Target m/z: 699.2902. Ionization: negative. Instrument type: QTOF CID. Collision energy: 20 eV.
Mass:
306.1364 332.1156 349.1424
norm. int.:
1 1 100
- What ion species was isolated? [2M-H]-
- What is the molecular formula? C18H18N6O2
- Which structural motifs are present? amide, urea, benzene ring
- Compound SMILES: Cc1nc(-c2cccc(NC(=O)c3ccc(CNC(N)=O)cc3)c2)n[nH]1
